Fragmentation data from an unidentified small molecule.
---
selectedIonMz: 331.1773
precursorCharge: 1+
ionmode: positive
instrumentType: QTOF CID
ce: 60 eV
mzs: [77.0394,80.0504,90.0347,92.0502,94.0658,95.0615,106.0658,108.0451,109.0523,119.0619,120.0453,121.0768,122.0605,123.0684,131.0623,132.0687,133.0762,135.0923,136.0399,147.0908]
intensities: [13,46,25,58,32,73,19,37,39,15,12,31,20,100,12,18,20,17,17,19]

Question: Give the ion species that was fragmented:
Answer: [M+H]+
Question: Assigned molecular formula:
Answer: C17H22N4O3
Question: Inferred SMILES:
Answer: c1(C(=O)N2CC(CO)C(c3cnn(C)c3)C2)cc(C)nc(OC)c1
Question: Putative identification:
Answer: [(3S,4R)-1-(2-methoxy-6-methylpyridine-4-carbonyl)-4-(1-methyl-1H-pyrazol-4-yl)pyrrolidin-3-yl]methanol
